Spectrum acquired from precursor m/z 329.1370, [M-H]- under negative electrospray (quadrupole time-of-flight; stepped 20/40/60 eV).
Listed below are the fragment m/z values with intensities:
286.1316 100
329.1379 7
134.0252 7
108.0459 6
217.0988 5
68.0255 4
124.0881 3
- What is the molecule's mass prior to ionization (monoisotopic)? 330.1440
- Give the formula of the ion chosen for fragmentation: C15H17N6O3-
- What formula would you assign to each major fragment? 286.1316 C14H16N5O2-, 217.0988 C12H13N2O2-, 134.0252 C7H4NO2-, 108.0459 C6H6NO-, 68.0255 C2H2N3-
- Assignment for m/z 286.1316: C14H16N5O2-
- Losses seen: CHNO (isocyanic acid) to 286.1316
- So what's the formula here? C15H18N6O3
- Count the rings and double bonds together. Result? 10
- What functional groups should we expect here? amide; pyridine; piperidine
- Best-matching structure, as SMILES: C1C(n2cnc(C(N)=O)n2)CCCN1C(=O)Cc1cncc(O)c1
